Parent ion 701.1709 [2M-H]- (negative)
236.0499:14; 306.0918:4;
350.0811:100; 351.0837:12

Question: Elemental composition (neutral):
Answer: C15H17N3O5S
Question: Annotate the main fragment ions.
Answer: 306.0918 C14H16N3O3S-, 236.0499 C10H10N3O2S-
Question: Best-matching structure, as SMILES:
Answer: Cc1ccc(NS(=O)(=O)c2cnn(C3CCOC3)c2)cc1C(=O)O
Question: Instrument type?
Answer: Bruker timsTOF Pro 2
Question: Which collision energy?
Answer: 40 eV
Question: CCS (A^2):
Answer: 244.2
